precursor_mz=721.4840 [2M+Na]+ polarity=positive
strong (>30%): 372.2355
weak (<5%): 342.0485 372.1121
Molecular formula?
C18H31N5O2
Composition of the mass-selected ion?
C36H62N10NaO4+
Instrument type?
Bruker timsTOF Pro 2
Which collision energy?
stepped 20/40/60 eV
